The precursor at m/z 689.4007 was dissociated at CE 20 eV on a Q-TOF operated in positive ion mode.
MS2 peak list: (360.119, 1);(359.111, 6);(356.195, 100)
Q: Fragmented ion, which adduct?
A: [2M+Na]+
Q: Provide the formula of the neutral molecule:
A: C18H27N3O3
Q: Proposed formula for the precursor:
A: C36H54N6NaO6+
Q: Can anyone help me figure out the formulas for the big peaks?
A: 356.195 C18H27N3NaO3+
